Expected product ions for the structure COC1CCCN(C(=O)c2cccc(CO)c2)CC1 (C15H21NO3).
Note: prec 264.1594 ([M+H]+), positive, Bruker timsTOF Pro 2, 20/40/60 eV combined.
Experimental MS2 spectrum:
M/Z | Relative intensity [%] | ion
77.039 | 5 | C6H5+
89.039 | 73 | C7H5+
107.049 | 13 | C7H7O+
135.045 | 100 | C8H7O2+
232.134 | 21 | C14H18NO2+
264.160 | 18 | C15H22NO3+
CCS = 159.6
